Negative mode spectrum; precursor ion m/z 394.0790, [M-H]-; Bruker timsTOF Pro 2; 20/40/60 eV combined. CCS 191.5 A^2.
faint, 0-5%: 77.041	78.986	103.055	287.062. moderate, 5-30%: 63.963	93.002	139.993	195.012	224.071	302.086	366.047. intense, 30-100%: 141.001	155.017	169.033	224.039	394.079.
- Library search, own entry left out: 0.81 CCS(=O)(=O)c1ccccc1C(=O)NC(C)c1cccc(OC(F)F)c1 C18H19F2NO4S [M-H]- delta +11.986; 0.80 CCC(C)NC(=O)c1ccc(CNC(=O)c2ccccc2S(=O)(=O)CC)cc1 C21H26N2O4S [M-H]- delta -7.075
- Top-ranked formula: C18H21NO5S2
- Main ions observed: 224.039 C10H10NO3S-, 169.033 C8H9O2S-, 155.017 C7H7O2S-, 141.001 C6H5O2S-, 93.002 C2H5O2S-
- IHD? 9
- Translate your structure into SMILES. CS(=O)(=O)c1ccc(C(C)NC(=O)c2ccccc2S(=O)(=O)CC)cc1
